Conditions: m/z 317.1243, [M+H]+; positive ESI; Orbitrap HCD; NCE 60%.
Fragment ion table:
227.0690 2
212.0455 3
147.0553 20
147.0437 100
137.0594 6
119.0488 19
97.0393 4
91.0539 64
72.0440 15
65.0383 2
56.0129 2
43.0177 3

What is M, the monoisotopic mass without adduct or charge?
316.1172
What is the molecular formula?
C15H16N4O4
IHD?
10
2D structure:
CC(=O)c1ccc(C(=O)NCc2nc(OC)nc(OC)n2)cc1
